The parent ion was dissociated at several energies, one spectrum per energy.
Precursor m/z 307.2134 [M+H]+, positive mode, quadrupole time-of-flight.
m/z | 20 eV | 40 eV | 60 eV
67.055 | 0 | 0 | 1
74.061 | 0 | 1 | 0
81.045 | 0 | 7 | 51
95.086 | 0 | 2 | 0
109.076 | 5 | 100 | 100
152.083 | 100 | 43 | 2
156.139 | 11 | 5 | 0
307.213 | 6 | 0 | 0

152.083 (C7H10N3O+) rules the low-energy spectrum, and 109.076 (C6H9N2+) rules the high-energy one.
{"formula": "C16H26N4O2", "smiles": "CCn1ccnc1CNC(=O)N1CCOCC(C2CCC2)C1", "name": "6-cyclobutyl-N-[(1-ethyl-1H-imidazol-2-yl)methyl]-1,4-oxazepane-4-carboxamide"}
